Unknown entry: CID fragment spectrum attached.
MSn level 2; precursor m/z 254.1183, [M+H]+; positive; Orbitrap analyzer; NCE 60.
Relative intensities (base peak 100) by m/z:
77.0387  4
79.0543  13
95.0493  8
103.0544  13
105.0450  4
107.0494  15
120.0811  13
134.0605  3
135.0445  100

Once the [M+H]+ adduct is accounted for, M = 254.1183 - 1.0073 = 253.1110 Da.
Filtering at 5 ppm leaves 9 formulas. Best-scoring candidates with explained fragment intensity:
C13H16FNO3 -1.6 ppm, 98%
C7H17FN5O2P +2.5 ppm, 87%
C16H15NO2 +2.9 ppm, 98%
C6H16FN7OS -4.3 ppm, 38%
C6H13F2N7O2 +4.5 ppm, 96%
Result: C16H15NO2 (+2.9 ppm, RDBE 10). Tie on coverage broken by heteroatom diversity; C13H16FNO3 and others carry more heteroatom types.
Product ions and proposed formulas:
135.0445 C8H7O2+, loss of C8H9N
120.0811 C8H10N+, loss of C8H6O2
107.0494 C7H7O+, loss of C9H9NO
103.0544 C8H7+, loss of C8H9NO2
79.0543 C6H7+, loss of C10H9NO2
Likely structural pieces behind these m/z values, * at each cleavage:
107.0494 *c1ccc(C)cc1O
103.0544 *CC(*)c1ccccc1
79.0543 *c1ccccc1
Taken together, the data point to Cc1ccc(C2=NC(c3ccccc3)CO2)c(O)c1 (C16H15NO2).
